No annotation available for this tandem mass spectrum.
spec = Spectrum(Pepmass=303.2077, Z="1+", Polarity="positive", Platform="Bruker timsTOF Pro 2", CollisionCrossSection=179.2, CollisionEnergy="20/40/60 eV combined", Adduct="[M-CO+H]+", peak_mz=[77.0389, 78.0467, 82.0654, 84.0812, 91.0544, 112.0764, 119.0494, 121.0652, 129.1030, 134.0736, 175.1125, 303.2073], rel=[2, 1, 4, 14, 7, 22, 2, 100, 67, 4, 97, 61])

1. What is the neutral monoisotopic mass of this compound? 330.1943
2. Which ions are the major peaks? 129.1030 C6H13N2O+, 121.0652 C8H9O+, 112.0764 C6H10NO+
3. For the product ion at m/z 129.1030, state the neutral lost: C12H14O
4. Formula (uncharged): C19H26N2O3
5. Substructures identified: amide, benzene ring, piperidine
6. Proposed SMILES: CCNC(=O)CC1CCCCN1C(=O)c1cccc2c1CCOC2
7. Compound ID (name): 2-[1-(3,4-dihydro-1H-2-benzopyran-5-carbonyl)piperidin-2-yl]-N-ethylacetamide
